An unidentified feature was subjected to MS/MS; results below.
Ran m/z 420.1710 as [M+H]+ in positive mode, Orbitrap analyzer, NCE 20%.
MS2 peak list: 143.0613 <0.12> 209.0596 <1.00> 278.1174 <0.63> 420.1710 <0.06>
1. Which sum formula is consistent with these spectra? C24H22FN3O3
2. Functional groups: amide; ketone; benzene ring; pyrrolidine; pyrimidine; aryl fluoride
3. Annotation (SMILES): CCc1ncnc(OC2CCN(C(=O)c3ccccc3C(=O)c3ccccc3)C2)c1F
